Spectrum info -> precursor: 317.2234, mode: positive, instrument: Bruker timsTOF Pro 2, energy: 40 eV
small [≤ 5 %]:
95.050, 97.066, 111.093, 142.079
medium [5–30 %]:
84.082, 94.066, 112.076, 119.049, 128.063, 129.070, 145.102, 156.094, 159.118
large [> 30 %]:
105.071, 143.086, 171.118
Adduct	[M+H]+
Formula	C19H28N2O2
Smiles	Cc1ccccc1C1(CNC(=O)C2CCCC2N)CCOCC1
